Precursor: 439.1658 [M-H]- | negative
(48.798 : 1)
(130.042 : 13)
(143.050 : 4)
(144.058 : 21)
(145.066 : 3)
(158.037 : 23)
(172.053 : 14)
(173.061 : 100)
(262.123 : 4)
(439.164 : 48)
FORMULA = C27H24N2O4
PRECURSOR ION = C27H23N2O4-
SMILES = c1cccc(CN2C(=O)C(=Cc3c(C)cc(O)cc3C)C(=O)N(Cc3ccccc3)C2=O)c1
INSTRUMENT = Orbitrap ID-X, MSn scans merged into one pseudo-MS2
COLLISION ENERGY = merged NCE 20/40/60
